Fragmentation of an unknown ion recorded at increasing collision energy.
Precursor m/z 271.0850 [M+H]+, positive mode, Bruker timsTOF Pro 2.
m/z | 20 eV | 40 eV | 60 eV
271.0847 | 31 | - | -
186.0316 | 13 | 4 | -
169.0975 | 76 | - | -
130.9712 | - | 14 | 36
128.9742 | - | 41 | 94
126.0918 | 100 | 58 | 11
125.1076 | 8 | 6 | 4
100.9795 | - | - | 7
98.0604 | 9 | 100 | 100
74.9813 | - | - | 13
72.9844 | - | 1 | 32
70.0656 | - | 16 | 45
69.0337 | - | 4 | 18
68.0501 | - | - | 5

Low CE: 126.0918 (C7H12NO+) most intense. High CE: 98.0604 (C5H8NO+) most intense.
List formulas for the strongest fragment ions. 186.0316 C8H9ClNO2+, 169.0975 C8H13N2O2+, 128.9742 C5H2ClO2+, 126.0918 C7H12NO+, 98.0604 C5H8NO+, 72.9844 C3H2Cl+, 70.0656 C4H8N+, 69.0337 C4H5O+
Deduce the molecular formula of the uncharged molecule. C12H15ClN2O3
Can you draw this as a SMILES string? O=C(NCCCN1CCCC1=O)c1ccc(Cl)o1
Proposed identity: 5-chloro-N-[3-(2-oxopyrrolidin-1-yl)propyl]furan-2-carboxamide
